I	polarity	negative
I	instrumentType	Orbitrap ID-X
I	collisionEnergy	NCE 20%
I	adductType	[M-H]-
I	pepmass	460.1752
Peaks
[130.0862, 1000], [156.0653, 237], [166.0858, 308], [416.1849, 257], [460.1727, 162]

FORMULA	C27H27NO6
SMILES	c12cc3c(C)c(CC(=O)NC(CC(C)C)C(=O)O)c(=O)oc3cc1oc(C)c2-c1ccccc1
NAME	EiM07-29288
